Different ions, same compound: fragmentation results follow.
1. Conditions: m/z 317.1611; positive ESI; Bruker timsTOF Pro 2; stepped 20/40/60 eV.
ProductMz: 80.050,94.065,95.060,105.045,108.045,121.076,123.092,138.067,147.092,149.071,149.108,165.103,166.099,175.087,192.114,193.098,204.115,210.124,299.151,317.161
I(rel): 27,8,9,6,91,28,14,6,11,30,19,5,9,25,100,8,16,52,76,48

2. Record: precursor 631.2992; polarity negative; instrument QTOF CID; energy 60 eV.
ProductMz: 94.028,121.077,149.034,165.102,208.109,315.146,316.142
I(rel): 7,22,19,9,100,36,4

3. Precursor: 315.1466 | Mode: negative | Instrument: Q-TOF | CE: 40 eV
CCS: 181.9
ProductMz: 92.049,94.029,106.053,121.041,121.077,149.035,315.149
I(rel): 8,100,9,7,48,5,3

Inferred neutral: 316.1538 from 317.1611 as [M+H]+; 316.1532 from 631.2992 as [2M-H]-; 316.1539 from 315.1466 as [M-H]-
FORMULA	C16H20N4O3
FRAGMENTS	from the [M+H]+ precursor, 299.151 C16H19N4O2+; 210.124 C10H16N3O2+; 192.114 C10H14N3O+; 149.071 C8H9N2O+; 108.045 C6H6NO+
SMILES	CC1Cc2c(nn(C)c2C(=O)NCc2ccc(O)nc2)C(C)O1
